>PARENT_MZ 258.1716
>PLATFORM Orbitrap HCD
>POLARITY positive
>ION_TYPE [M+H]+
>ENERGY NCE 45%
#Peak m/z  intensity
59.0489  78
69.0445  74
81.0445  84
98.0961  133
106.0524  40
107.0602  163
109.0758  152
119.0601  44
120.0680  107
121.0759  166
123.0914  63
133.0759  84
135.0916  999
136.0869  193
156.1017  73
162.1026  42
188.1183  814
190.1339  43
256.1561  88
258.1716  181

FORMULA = C14H19N5
SMILES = Cc1cnc(C)c(N2CCC(c3ncc[nH]3)CC2)n1
